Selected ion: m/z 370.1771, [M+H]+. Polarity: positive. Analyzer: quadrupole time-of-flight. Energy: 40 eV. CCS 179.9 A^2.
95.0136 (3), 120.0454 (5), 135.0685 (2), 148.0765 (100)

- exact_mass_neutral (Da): 369.1689
- What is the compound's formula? C20H23N3O4
- Which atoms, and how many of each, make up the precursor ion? C20H24N3O4+
- From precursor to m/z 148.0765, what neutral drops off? C11H14N2O3
- Inferred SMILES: O=C(CN1CCOc2ccccc21)NC1CCN(C(=O)c2ccco2)CC1
